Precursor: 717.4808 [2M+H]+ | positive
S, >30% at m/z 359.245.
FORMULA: C20H30N4O2
PRECURSOR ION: C40H61N8O4+
INSTRUMENT: Bruker timsTOF Pro 2
COLLISION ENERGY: 20 eV
CCS: 275.7
